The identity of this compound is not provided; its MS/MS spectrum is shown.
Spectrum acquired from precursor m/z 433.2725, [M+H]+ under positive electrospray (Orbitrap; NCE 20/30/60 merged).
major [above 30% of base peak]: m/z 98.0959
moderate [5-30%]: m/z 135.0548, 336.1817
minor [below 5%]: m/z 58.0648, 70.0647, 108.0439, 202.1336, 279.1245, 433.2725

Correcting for [M+H]+, the parent compound comes out at 433.2725 - 1.0073 = 432.2652 Da.
We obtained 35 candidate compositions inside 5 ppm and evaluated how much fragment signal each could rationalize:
C19H37ClF4N4 +2.2 ppm, 92%
C25H32N6O +3.4 ppm, 100%
C21H37FN2O6 +3.8 ppm, 93%
C25H40N2S2 +4.5 ppm, 92%
C17H36N8O3S +4.9 ppm, 98%
Parsimony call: C25H32N6O (+3.4 ppm, RDBE 13) beats C17H36N8O3S, which covers the fragments equally but needs more heteroatom kinds.
Here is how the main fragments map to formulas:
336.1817 C19H22N5O+, loss of C6H11N
98.0959 C6H12N+, loss of C19H21N5O
The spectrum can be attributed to MELK-8a, C25H32N6O, CN1CCN(c2ccc(-n3cc(-c4ccncc4OCC4CCNCC4)cn3)cc2)CC1.
Chemical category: Piperazines
